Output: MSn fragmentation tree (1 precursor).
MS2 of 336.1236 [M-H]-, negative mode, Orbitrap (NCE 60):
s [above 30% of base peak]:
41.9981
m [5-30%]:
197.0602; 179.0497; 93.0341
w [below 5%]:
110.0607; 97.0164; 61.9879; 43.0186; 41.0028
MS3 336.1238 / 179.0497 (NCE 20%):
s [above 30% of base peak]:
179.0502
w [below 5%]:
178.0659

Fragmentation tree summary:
C20H18NO4-, minus C7H11NO3 gives C13H7O-
FORMULA: C20H19NO4
SMILES: O=C(O)c1ccccc1-c1ccccc1C(=O)NC1CC2CCC1O2
